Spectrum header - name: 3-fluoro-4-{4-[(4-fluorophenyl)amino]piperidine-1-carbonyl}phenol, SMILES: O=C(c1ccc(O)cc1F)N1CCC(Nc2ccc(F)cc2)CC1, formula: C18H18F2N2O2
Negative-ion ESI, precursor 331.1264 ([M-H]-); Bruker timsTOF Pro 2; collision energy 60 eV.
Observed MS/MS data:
BEGIN PEAKS
peak(90.0118, 9.8)
peak(110.0181, 100.0)
peak(124.0338, 9.2)
peak(134.0418, 4.4)
peak(136.0577, 7.7)
peak(138.0130, 3.6) = C7H3FO2-
peak(146.0254, 24.6) = C8H4NO2-
peak(166.0307, 11.8) = C8H5FNO2-
peak(178.0322, 6.4) = C9H5FNO2-
peak(179.0384, 7.6) = C9H6FNO2-
peak(200.0724, 2.6) = C12H10NO2-
peak(220.0787, 10.0) = C12H11FNO2-
END PEAKS
